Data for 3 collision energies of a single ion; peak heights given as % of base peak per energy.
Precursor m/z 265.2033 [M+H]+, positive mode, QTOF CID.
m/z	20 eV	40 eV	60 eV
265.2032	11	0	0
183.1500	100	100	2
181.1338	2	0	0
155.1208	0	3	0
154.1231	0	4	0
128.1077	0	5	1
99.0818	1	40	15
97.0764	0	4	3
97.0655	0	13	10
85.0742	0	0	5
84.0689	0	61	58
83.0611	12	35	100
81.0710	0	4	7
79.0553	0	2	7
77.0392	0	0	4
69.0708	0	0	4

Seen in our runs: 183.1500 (C10H19N2O+) tops the low-energy scan, 83.0611 (C4H7N2+) tops the high-energy scan.
{"fragments": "183.1500 C10H19N2O+; 99.0818 C6H11O+; 97.0655 C6H9O+; 84.0689 C4H8N2+; 83.0611 C4H7N2+", "formula": "C14H24N4O", "smiles": "Cn1ccnc1C1CNCCN1CC1CCOCC1", "name": "2-(1-methyl-1H-imidazol-2-yl)-1-[(oxan-4-yl)methyl]piperazine"}
